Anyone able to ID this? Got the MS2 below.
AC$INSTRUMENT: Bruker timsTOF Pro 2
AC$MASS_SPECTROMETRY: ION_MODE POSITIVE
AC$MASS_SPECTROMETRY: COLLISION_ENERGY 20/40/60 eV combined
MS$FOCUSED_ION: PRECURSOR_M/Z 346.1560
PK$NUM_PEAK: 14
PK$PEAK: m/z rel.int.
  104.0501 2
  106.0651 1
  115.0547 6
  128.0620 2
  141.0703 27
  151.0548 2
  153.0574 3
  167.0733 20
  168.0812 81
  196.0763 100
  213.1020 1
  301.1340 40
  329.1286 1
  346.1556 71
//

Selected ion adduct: [M+H]+. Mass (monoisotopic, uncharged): 345.1477. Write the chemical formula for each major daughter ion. 301.1340 C20H17N2O+; 196.0763 C13H10NO+; 168.0812 C12H10N+; 167.0733 C12H9N+. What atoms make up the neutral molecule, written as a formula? C21H19N3O2. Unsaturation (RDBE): 14. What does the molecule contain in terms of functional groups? amide, benzene ring, pyridine. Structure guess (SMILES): Cc1nc(-c2ccccc2)ccc1C(=O)NC(C(N)=O)c1ccccc1.
